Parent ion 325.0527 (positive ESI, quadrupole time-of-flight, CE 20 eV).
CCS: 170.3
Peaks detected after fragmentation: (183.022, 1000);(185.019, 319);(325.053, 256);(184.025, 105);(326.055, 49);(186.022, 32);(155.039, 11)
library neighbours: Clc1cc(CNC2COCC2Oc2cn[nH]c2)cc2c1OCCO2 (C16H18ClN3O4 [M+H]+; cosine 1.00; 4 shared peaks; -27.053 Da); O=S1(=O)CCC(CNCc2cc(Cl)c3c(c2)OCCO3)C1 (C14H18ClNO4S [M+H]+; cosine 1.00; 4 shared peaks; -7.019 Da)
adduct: [M+H]+
candidate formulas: C8H17ClO11 (-1.6 ppm), C13H13ClN4O2S (+2.0 ppm), C8H7F3N6O5 (+7.5 ppm); 104 CHNOPSFCl formulas within 10 ppm
formula: C13H13ClN4O2S
smiles: Nc1cc(N)nc(SCc2cc(Cl)c3c(c2)OCCO3)n1
